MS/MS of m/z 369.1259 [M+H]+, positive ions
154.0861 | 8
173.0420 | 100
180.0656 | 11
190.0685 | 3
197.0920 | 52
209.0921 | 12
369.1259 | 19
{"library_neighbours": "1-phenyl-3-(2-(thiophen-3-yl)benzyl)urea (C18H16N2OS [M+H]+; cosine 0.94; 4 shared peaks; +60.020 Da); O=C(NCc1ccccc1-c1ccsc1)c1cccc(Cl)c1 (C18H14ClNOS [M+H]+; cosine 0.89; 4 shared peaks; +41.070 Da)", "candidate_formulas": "C14H21N6O2PS (+0.5 ppm), C20H20N2O3S (-2.3 ppm), C9H22F2N4O7S (+2.4 ppm), C16H22ClN4O2P (+4.7 ppm); 60 CHNOPSFCl formulas within 5 ppm", "formula": "C20H20N2O3S", "fragments": "209.0921 C10H13N2O3+, 197.0920 C9H13N2O3+, 180.0656 C9H10NO3+, 173.0420 C11H9S+, 154.0861 C8H12NO2+", "smiles": "COc1cc(NC(=O)NCc2ccccc2-c2ccsc2)cc(OC)c1", "instrument": "Orbitrap ID-X", "collision_energy": "NCE 15%"}
